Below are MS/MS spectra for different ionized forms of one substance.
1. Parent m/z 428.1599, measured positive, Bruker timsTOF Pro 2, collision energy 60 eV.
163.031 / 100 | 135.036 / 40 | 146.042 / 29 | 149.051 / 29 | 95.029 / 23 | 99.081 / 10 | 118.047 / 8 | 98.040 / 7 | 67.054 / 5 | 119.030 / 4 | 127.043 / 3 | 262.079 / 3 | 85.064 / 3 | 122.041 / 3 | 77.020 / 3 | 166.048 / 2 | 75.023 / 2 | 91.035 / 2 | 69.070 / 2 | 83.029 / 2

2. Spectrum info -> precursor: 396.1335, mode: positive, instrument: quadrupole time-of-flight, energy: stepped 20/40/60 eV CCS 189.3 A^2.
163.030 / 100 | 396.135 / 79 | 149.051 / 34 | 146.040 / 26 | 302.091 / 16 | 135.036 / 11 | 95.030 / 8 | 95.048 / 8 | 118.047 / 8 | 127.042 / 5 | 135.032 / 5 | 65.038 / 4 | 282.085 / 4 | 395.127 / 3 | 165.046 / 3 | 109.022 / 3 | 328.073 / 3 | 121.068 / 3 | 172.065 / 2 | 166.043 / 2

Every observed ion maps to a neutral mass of 427.1526 from 428.1599 as [M+H]+, 427.1524 from 396.1335 as [M+H-CH3OH]+.
Question: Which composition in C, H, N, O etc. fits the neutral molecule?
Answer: C20H21F4N3O3
Question: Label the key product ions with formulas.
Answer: from the [M+H-CH3OH]+ precursor, 302.091 C13H12F4N3O+; 163.030 C8H4FN2O+; 149.051 C8H6FN2+; 118.047 C5H6F2N+; 95.048 C6H7O+
Question: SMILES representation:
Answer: COCC1(CC(=O)N2CCC(c3nc(-c4ccc(F)cc4)no3)(C(F)(F)F)C2)CC1
